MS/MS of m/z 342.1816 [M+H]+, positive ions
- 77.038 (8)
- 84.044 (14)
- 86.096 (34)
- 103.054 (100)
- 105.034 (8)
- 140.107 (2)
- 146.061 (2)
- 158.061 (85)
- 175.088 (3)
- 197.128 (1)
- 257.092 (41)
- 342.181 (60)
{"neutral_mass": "341.1739", "candidate_formulas": "C19H23N3O3 (+1.1 ppm), C19H26ClF2N (+6.3 ppm), C13H28ClN3O5 (+7.5 ppm), C17H22F3N3O (+8.3 ppm), C7H20F5N9O (+9.5 ppm); 42 CHNOPSFCl formulas within 10 ppm", "formula": "C19H23N3O3", "fragments": "257.092 C14H13N2O3+; 158.061 C10H8NO+; 86.096 C5H12N+; 84.044 C4H6NO+; 77.038 C6H5+", "diagnostic_ions": "77.038 = phenyl", "smiles": "CC(C)CN1CC(C(=O)NCc2ncc(-c3ccccc3)o2)CC1=O", "name": "1-(2-methylpropyl)-5-oxo-N-[(5-phenyl-1,3-oxazol-2-yl)methyl]pyrrolidine-3-carboxamide", "instrument": "Bruker timsTOF Pro 2", "collision_energy": "20/40/60 eV combined", "ccs": "185.1"}
